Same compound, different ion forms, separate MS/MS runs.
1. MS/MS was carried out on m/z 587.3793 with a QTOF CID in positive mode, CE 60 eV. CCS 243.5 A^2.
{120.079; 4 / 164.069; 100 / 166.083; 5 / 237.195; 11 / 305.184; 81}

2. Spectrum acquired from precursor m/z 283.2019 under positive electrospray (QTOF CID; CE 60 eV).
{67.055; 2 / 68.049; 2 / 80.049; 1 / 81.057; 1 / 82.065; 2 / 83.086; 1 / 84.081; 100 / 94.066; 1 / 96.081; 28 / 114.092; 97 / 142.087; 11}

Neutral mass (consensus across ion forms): 282.1950 from 587.3793 as [2M+Na]+, 282.1946 from 283.2019 as [M+H]+
What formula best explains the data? C15H26N2O3
Annotated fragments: from the [2M+Na]+ precursor, 305.184 C15H26N2NaO3+; 166.083 C7H13NNaO2+; 164.069 C7H11NNaO2+; 120.079 C6H11NNa+
Structural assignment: CN(C(=O)CN1CCCCC1C(=O)O)C1CCCCC1
